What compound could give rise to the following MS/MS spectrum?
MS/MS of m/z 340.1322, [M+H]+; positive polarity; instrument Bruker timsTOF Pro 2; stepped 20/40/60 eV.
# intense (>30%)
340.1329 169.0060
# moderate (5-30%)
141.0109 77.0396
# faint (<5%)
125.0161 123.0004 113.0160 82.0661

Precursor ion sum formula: C17H23ClNO4+
Write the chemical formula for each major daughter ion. 169.0060 C8H6ClO2+; 141.0109 C7H6ClO+; 123.0004 C7H4Cl+; 82.0661 C5H8N+; 77.0396 C6H5+
What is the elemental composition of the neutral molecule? C17H22ClNO4
Anyone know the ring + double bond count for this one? 7
Contained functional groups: carboxylic acid, tertiary amine, benzene ring, piperidine, aryl chloride
Annotation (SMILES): O=C(O)c1ccc(Cl)c(CN2CCC(OC3CCOC3)CC2)c1
